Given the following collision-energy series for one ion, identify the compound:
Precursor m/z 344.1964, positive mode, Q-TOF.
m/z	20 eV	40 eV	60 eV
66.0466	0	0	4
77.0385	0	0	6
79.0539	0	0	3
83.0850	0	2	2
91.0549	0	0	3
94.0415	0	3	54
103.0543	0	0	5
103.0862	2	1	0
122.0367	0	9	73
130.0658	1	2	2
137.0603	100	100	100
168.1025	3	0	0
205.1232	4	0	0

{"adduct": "[M+H]+", "formula": "C19H25N3O3", "smiles": "COc1cc(CNC(=O)Cn2cc(C)cn2)ccc1OC1CCCC1"}
